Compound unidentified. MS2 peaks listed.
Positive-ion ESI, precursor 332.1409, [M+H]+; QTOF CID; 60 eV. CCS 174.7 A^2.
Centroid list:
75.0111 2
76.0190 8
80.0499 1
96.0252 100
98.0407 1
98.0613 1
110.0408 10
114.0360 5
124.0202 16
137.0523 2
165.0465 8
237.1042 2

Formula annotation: C17H18FN3O3
Moieties: amide; methoxy; pyridine; pyrrolidine; aryl fluoride
What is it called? 3-fluoro-2-[(2R,4R)-4-methoxy-2-[(pyridin-3-yloxy)methyl]pyrrolidine-1-carbonyl]pyridine
Translate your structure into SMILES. COC1CC(COc2cccnc2)N(C(=O)c2ncccc2F)C1
